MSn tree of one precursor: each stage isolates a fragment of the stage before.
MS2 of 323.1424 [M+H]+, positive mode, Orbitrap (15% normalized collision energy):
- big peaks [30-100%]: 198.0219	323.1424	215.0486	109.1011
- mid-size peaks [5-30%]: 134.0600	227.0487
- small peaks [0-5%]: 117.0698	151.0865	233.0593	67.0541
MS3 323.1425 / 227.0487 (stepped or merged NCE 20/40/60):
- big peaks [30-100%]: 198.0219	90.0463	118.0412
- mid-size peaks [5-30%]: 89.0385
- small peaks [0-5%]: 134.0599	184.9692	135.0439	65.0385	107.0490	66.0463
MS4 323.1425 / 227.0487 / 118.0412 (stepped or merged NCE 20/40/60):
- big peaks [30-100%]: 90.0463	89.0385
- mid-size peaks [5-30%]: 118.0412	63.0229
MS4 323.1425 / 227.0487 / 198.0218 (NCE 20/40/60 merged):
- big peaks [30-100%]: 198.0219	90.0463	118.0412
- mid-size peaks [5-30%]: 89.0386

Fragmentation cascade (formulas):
C16H23N2O3S+, minus C7H12 gives C9H11N2O3S+, minus CH5N2O2S gives C8H6O+
C16H23N2O3S+, minus C7H12 gives C9H11N2O3S+, minus CH3N gives C8H8NO3S+
{"formula": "C16H22N2O3S", "smiles": "NS(=O)(=O)Cc1cccc(C(=O)NC2CC23CCCCC3)c1"}
